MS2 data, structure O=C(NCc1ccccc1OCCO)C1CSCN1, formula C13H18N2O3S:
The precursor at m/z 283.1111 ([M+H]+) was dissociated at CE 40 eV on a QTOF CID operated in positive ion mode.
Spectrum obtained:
• 77.039 — 9
• 79.055 — 9
• 88.022 — 9
• 91.055 — 6
• 103.055 — 3
• 105.070 — 100
• 107.049 — 36
• 133.065 — 89
• 151.076 — 3
